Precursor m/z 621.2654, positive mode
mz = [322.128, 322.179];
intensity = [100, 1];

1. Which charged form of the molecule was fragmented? [2M+Na]+
2. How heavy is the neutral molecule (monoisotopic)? 299.1382
3. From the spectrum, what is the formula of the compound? C15H17N5O2
4. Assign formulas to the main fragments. 322.128 C15H17N5NaO2+
5. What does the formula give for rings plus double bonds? 10
6. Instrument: Bruker timsTOF Pro 2
7. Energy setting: 20/40/60 eV combined
8. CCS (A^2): 230.9
